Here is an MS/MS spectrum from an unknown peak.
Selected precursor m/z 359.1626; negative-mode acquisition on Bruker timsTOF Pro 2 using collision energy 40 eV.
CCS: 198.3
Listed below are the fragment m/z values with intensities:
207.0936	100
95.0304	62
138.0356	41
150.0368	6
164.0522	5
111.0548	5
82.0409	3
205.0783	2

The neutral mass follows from [M-H]- as 359.1626 + 1.0073 = 360.1699 Da.
10 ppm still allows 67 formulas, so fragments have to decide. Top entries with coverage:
C16H25FN2O6 +0.6 ppm, 99%
C12H22ClFN10 -0.8 ppm, 82%
C17H29FN2OS2 -1.8 ppm, 99%
C17H21FN6O2 -3.1 ppm, 100%
C17H26F2N2O2S +4.4 ppm, 100%
Equally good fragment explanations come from C17H21FN6O2 and C17H26F2N2O2S. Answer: C17H21FN6O2, with -3.1 ppm error and RDBE 10.
Fragments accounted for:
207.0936 C11H12FN2O-, loss of C6H8N4O
164.0522 C9H7FNO-, loss of C8H13N5O
150.0368 C8H5FNO-, loss of C9H15N5O
138.0356 C7H5FNO-, loss of C10H15N5O
111.0548 C5H7N2O-, loss of C12H13FN4O
95.0304 C6H4F-, loss of C11H16N6O2
82.0409 C3H4N3-, loss of C14H16FN3O2
For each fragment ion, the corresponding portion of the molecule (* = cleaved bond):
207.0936 *N1CCN(C(=O)c2ccc(F)cc2)CC1
138.0356 *N(*)C(=O)c1ccc(F)cc1
95.0304 *c1ccc(F)cc1
82.0409 *c1ncnn1C
Hence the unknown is CC(NC(=O)N1CCN(C(=O)c2ccc(F)cc2)CC1)c1ncnn1C, corresponding to C17H21FN6O2.
